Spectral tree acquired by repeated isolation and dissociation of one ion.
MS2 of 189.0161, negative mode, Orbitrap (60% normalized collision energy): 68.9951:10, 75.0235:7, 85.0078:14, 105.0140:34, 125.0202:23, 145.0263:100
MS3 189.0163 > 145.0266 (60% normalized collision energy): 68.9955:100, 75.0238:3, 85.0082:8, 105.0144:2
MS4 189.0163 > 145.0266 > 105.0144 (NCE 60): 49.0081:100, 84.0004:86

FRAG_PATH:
C8H4F3O2- -(CO2)-> C7H4F3- -(F2H2)-> C7H2F-
Ion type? [M-H]-. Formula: C8H5F3O2. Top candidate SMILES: O=C(O)c1cccc(C(F)(F)F)c1. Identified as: 3-(Trifluoromethyl)benzoic acid.
